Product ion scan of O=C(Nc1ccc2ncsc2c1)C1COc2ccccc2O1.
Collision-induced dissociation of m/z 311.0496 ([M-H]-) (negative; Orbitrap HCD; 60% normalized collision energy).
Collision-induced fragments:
93.0339 100 C6H5O-
108.0210 3 C6H4O2-
109.0288 23 C6H5O2-
121.0287 60 C7H5O2-
